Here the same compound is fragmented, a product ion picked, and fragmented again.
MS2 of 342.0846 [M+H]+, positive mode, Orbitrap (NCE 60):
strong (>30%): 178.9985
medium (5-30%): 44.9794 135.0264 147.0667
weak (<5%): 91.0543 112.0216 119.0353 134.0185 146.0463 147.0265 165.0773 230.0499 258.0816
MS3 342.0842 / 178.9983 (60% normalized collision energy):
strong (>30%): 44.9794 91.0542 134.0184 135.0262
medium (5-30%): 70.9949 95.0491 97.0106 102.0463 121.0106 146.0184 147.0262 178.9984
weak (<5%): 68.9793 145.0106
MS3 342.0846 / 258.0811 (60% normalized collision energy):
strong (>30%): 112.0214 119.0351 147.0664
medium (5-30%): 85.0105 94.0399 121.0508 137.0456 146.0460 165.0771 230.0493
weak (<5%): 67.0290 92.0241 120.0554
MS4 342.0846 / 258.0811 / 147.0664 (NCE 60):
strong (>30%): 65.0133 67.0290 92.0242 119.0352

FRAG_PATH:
C16H16N5S2+, minus C7H9N5 gives C9H7S2+
C16H16N5S2+, minus C4H4S gives C12H12N5S+, minus C5H5NS gives C7H7N4+
- Molecular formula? C16H15N5S2
- Resolved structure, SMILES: CCn1cnc2c(NC(c3cccs3)c3cccs3)ncnc21
